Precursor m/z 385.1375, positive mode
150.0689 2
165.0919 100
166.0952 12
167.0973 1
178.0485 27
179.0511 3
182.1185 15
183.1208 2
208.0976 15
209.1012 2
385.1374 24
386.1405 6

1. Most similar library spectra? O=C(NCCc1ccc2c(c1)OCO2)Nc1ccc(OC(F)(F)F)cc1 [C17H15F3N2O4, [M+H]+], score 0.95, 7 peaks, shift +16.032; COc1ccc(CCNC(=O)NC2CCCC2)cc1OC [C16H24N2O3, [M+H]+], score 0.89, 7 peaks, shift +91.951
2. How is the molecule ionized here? [M+H]+
3. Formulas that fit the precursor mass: C18H25ClF4S (+0.2 ppm), C18H19F3N2O4 (+1.4 ppm), C10H23F3N4O6S (+3.1 ppm), C14H21F4N4O2P (-9.4 ppm), C11H19ClF6N6 (+10.0 ppm); 133 CHNOPSFCl formulas within 10 ppm
4. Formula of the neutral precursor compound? C18H19F3N2O4
5. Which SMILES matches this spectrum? COc1ccc(CCNC(=O)Nc2ccc(OC(F)(F)F)cc2)cc1OC
6. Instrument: Bruker timsTOF Pro 2
7. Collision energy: 20 eV
8. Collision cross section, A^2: 188.0
